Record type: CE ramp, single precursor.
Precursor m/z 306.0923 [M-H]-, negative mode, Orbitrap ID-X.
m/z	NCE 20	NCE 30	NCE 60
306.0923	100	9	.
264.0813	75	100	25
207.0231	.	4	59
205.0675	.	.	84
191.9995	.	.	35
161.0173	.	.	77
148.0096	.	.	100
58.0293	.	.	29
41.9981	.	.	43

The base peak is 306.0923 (C14H16N3O3S-) when the collision energy is low and 148.0096 (C7H4N2S-) when it is high.
fragments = 264.0813 C12H14N3O2S-, 207.0231 C9H7N2O2S-, 205.0675 C10H11N3S-, 191.9995 C8H4N2O2S-, 161.0173 C8H5N2S-, 148.0096 C7H4N2S-, 58.0293 C2H4NO-, 41.9981 CNO-
formula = C14H17N3O3S
smiles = c1nc(NCCCNC(C)=O)c2ccsc2c1C(=O)OC
